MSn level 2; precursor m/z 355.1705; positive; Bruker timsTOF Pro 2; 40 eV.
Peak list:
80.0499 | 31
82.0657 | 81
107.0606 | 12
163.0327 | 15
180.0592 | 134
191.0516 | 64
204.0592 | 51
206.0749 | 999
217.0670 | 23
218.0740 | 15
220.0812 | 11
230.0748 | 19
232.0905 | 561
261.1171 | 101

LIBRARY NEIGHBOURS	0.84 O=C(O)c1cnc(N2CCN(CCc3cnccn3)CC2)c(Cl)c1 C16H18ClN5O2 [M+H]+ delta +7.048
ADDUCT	[M+H]+
FORMULA	C18H22N6S
FRAGMENTS	232.0905 C12H14N3S+, 206.0749 C10H12N3S+, 180.0592 C8H10N3S+
GROUPS	tertiary amine, piperazine, thiophene, pyrimidine
SMILES	CCc1cc2c(N3CCN(CCc4cnccn4)CC3)ncnc2s1
